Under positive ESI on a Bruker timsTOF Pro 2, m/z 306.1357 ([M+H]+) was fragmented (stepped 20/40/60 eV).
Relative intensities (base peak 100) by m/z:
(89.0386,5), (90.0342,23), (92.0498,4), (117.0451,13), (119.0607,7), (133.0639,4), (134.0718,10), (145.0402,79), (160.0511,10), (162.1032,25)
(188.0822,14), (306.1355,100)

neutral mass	305.1277
precursor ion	C17H16N5O+
fragments	188.0822 C10H10N3O+, 162.1032 C9H12N3+, 145.0402 C8H5N2O+
formula	C17H15N5O
groups	amide, benzene ring, imidazole, pyrazole
smiles	CCn1c(NC(=O)c2n[nH]c3ccccc23)nc2ccccc21
name	N-(1-ethyl-1H-1,3-benzodiazol-2-yl)-1H-indazole-3-carboxamide
